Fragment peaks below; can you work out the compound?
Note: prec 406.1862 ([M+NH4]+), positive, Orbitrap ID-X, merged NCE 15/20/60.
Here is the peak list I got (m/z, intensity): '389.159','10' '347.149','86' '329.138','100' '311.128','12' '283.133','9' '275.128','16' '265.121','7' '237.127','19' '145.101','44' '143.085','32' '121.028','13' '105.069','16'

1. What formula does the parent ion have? C21H28NO7+
2. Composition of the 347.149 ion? C19H23O6+
3. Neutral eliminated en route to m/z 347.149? C2H5NO
4. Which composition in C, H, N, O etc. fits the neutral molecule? C21H24O7
5. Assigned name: 8-epidiosbulbin E acetate
6. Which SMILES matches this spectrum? CC(=O)OC1CC2C(=O)OC(c3ccoc3)CC2(C)C2CC3CC(C(=O)O3)C12
